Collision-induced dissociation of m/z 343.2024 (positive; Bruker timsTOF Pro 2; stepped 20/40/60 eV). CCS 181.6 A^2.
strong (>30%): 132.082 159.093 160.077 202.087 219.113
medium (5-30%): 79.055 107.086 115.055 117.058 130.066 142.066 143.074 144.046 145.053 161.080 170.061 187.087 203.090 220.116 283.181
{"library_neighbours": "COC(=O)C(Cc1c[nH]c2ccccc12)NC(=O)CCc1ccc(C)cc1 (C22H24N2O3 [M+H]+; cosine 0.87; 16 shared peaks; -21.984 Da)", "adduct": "[M+H]+", "candidate_formulas": "C15H29F3N2OS (-0.4 ppm), C11H28FN6O3P (+2.0 ppm), C20H26N2O3 (+2.3 ppm), C11H31N6O2PS (-4.6 ppm), C14H31ClN2O5 (+8.7 ppm); 39 CHNOPSFCl formulas within 10 ppm", "formula": "C20H26N2O3", "precursor_ion": "C20H27N2O3+", "diagnostic_ions": "159.093 = tryptophan immonium; 130.066 = indolylmethyl (quinolinium)", "smiles": "COC(=O)C(Cc1c[nH]c2ccccc12)NC(=O)CCC1CCCC1"}
